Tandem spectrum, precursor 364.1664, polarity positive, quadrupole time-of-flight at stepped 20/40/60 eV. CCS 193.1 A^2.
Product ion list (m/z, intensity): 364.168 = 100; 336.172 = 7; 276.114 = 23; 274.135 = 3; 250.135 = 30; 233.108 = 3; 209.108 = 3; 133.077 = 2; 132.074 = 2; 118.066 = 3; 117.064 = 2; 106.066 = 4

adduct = [M+H]+
formula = C21H21N3O3
groups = amide, benzene ring, pyrazole
smiles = Cc1ccc(-c2cc(NC(=O)C3COCCO3)n(-c3ccccc3)n2)cc1
